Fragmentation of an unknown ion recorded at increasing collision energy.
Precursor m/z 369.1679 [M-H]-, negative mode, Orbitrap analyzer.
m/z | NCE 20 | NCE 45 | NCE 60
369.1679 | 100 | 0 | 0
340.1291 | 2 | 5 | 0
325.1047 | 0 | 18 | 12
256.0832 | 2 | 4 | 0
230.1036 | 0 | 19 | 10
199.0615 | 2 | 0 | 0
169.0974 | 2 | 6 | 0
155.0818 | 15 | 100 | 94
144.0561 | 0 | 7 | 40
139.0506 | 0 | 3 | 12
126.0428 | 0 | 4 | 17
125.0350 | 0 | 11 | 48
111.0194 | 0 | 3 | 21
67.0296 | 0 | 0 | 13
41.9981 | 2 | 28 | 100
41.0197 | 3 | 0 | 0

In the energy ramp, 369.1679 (C18H21N6O3-) starts as the base peak and 41.9981 (CNO-) ends as it.
Which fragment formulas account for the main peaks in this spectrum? 325.1047 C15H13N6O3-; 230.1036 C11H12N5O-; 155.0818 C7H11N2O2-; 144.0561 C8H6N3-; 139.0506 C6H7N2O2-; 125.0350 C5H5N2O2-; 111.0194 C4H3N2O2-; 67.0296 C3H3N2-
What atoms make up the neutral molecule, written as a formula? C18H22N6O3
Compound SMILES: CCC1(CC)NC(=O)N(CC(=O)NCc2ccnc(-n3ccnc3)c2)C1=O
